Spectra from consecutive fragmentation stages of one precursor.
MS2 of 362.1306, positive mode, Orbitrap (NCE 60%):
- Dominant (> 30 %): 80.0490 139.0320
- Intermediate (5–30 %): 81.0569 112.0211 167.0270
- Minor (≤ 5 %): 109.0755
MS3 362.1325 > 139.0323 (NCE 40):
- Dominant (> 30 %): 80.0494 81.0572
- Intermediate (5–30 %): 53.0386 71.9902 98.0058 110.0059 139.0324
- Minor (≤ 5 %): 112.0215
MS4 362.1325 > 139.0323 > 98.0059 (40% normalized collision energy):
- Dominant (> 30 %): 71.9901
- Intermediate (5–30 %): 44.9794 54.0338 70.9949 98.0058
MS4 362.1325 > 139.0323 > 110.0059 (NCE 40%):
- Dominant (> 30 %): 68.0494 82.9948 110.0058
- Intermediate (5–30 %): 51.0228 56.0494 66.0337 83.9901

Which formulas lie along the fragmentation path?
C21H20N3OS+ -(C15H13NO)-> C6H7N2S+ -(C2H3N)-> C4H4NS+
C21H20N3OS+ -(C15H13NO)-> C6H7N2S+ -(CH3N)-> C5H4NS+
Question: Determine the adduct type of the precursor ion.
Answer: [M+H]+
Question: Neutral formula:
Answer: C21H19N3OS
Question: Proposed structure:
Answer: S(CC(=O)N1c2ccccc2CCc2ccccc21)c1nccc(C)n1
